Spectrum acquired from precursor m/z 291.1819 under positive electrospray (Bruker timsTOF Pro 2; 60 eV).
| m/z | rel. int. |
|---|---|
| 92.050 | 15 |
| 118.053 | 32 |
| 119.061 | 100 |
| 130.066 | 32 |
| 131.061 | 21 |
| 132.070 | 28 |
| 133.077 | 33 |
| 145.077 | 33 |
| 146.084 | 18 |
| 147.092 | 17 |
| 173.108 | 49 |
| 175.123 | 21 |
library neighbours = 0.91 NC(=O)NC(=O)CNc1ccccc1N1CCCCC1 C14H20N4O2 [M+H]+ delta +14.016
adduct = [M+H]+
formula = C15H22N4O2
precursor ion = C15H23N4O2+
fragments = 173.108 C11H13N2+, 145.077 C9H9N2+, 133.077 C8H9N2+, 132.070 C8H8N2+, 131.061 C8H7N2+, 130.066 C9H8N+, 119.061 C7H7N2+, 118.053 C7H6N2+
smiles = CNC(=O)NC(=O)CNc1ccccc1N1CCCCC1
